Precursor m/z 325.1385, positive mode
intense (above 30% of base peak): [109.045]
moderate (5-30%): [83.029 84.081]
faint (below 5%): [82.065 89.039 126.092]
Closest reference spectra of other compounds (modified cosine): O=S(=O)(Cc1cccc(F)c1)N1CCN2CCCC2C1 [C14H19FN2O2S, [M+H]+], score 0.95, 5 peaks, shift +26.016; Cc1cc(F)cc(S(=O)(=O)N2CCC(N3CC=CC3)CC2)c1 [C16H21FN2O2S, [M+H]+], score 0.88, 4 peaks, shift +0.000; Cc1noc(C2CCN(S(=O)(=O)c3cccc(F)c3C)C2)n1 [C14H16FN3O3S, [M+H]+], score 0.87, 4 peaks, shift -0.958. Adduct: [M+H]+. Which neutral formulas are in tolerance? C16H18F6 (-0.1 ppm), C9H21N6O5P (+0.4 ppm), C16H21FN2O2S (+1.4 ppm), C14H26FO3PS (-3.7 ppm); 50 CHNOPSFCl formulas within 10 ppm. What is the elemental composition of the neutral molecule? C16H21FN2O2S. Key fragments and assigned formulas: 109.045 C7H6F+, 84.081 C5H10N+. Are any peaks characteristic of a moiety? 109.045 = fluorobenzyl, 84.081 = tetrahydropyridinium (piperidine type). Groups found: amide; thioether; benzene ring; piperidine; aryl fluoride. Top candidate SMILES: CC(=O)N1CCC(NC(=O)CSCc2cccc(F)c2)CC1. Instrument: Bruker timsTOF Pro 2. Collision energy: 60 eV. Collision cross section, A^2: 169.6.
